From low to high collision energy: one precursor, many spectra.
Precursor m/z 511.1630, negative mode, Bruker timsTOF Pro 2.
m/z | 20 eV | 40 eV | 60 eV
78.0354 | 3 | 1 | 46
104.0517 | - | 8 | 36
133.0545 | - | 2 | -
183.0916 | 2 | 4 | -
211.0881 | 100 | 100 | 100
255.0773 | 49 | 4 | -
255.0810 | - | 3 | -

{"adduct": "[2M-H]-", "formula": "C14H12N2O3", "smiles": "O=C(NC(C(=O)O)c1ccccc1)c1ccncc1"}
